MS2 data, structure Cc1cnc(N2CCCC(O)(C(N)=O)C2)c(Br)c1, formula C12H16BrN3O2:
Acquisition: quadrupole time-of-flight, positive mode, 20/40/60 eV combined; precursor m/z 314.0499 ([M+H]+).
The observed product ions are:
{119.0617, 5%} (C7H7N2+)
{145.0770, 7%} (C9H9N2+)
{169.9606, 14%} (C6H5BrN+)
{198.9874, 100%} (C7H8BrN2+)
{213.0027, 6%} (C8H10BrN2+)
{225.0028, 17%} (C9H10BrN2+)
{251.0186, 7%} (C11H12BrN2+)
{253.0342, 11%} (C11H14BrN2+)
{269.0294, 85%} (C11H14BrN2O+)
{297.0240, 15%} (C12H14BrN2O2+)
{314.0504, 57%} (C12H17BrN3O2+)
